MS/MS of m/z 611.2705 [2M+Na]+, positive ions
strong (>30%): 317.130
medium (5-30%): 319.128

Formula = C15H22N2O2S
Instrument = Bruker timsTOF Pro 2
Collision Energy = 40 eV
Ccs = 243.8
